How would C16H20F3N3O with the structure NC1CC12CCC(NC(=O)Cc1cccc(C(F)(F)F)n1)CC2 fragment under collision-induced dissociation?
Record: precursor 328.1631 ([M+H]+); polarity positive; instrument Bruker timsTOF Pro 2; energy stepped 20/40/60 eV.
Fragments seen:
79.0555	5
81.0711	4 [C6H9+]
82.0670	2 [C5H8N+]
96.0820	2 [C6H10N+]
107.0863	3
124.1132	100 [C8H14N+]
140.0313	3
160.0376	21 [C7H5F3N+]
188.0326	6 [C8H5F3NO+]
205.0590	2 [C8H8F3N2O+]
328.1642	4 [C16H21F3N3O+]
Ion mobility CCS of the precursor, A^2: 169.0
